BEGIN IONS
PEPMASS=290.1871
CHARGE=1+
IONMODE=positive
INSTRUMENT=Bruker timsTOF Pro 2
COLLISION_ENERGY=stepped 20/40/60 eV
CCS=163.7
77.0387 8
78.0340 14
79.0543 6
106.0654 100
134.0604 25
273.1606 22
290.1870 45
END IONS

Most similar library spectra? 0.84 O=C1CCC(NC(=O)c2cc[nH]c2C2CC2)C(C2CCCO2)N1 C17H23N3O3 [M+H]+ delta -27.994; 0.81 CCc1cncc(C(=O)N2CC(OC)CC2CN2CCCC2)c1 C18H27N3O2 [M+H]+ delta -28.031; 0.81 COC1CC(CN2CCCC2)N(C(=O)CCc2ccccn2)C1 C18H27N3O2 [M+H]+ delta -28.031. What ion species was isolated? [M+H]+. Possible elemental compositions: C16H23N3O2 (+2.8 ppm), C14H28NO3P (-3.0 ppm), C15H28ClNO2 (-3.6 ppm), C11H23F4N3O (+7.3 ppm); 10 CHNOPSFCl formulas within 10 ppm. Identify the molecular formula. C16H23N3O2. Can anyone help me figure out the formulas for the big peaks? 273.1606 C16H21N2O2+; 134.0604 C8H8NO+; 106.0654 C7H8N+; 79.0543 C6H7+; 78.0340 C5H4N+; 77.0387 C6H5+. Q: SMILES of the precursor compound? CCc1cccnc1C(=O)N1CCCC(CC(N)=O)CC1.
